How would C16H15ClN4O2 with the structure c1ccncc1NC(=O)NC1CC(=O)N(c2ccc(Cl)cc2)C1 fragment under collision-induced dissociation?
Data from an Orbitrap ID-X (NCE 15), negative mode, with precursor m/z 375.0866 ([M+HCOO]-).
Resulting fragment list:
	41.9980 = 51%
	93.0452 = 3%
	136.0505 = 100%
	192.0208 = 43%
	329.0789 = 26%
